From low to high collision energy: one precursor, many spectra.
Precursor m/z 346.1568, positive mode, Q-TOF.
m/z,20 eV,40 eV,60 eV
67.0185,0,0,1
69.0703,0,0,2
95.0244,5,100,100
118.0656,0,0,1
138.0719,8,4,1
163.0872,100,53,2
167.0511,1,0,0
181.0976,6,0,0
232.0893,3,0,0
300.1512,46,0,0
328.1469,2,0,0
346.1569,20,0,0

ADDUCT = [M+H]+
FRAGMENTS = 300.1512 C17H19FN3O+, 95.0244 C4H3N2O+
FORMULA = C18H20FN3O3
SMILES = O=C(NC(Cc1ccc(F)cc1)C(=O)O)c1ccn(C2CCCC2)n1
